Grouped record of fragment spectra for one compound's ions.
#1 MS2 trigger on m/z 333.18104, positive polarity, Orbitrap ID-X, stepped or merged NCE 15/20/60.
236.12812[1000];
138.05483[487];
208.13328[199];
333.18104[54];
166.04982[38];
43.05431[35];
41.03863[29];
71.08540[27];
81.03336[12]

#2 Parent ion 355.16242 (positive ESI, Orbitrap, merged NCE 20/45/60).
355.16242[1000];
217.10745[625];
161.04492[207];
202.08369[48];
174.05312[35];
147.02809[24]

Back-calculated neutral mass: 332.1738 from 333.18104 as [M+H]+; 332.1732 from 355.16242 as [M+Na]+.
1. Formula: C18H24N2O4
2. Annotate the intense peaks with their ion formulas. from the [M+H]+ precursor, 236.12812 C13H18NO3+; 208.13328 C12H18NO2+; 166.04982 C8H8NO3+; 138.05483 C7H8NO2+; 43.05431 C3H7+
3. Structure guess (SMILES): Cc1c(OCC(=O)NCc2ccco2)c(=O)ccn1CCC(C)C
